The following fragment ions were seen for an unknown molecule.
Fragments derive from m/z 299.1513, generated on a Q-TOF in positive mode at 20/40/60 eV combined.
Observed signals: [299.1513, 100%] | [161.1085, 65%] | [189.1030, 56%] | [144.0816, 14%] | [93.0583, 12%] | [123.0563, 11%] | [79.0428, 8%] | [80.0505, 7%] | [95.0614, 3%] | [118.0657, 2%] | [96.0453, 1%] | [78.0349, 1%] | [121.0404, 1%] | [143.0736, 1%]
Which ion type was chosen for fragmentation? [M+H]+. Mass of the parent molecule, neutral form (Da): 298.1430. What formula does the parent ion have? C16H19N4O2+. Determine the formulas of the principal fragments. 189.1030 C11H13N2O+, 161.1085 C10H13N2+, 123.0563 C6H7N2O+, 93.0583 C6H7N+, 80.0505 C5H6N+, 79.0428 C5H5N+. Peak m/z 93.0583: C6H7N+. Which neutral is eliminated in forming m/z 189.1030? C5H6N2O. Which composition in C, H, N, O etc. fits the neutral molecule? C16H18N4O2. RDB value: 10. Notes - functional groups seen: amide, pyridine. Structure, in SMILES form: O=C(NC1(c2noc(C3CC3)n2)CCCC1)c1ccncc1.
